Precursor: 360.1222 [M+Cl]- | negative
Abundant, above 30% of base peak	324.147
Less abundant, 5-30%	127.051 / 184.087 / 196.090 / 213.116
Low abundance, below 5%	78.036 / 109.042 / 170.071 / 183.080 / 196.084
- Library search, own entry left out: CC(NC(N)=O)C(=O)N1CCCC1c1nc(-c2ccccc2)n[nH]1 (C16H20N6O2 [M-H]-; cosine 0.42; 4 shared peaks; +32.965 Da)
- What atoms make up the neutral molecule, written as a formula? C17H19N5O2
- Assign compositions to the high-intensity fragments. 324.147 C17H18N5O2-; 184.087 C11H10N3-; 127.051 C5H7N2O2-
- State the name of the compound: 5-[2-(3-phenyl-1H-1,2,4-triazol-5-yl)pyrrolidine-1-carbonyl]pyrrolidin-2-one
- Give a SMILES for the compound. O=C1CCC(C(=O)N2CCCC2c2nc(-c3ccccc3)n[nH]2)N1
- Instrument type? Bruker timsTOF Pro 2
- CE: stepped 20/40/60 eV
- Collision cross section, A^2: 190.3
